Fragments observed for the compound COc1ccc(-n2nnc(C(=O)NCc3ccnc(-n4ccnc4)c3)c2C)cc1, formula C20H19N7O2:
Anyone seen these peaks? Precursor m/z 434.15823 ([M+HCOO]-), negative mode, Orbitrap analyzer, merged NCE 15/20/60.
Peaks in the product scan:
m/z (Th) & rel. int. & Ion \\
44.99782 & 1.00 &  \\
145.05337 & 0.21 &  \\
158.07277 & 0.16 & C9H8N3- \\
388.15184 & 0.27 & C20H18N7O2- \\
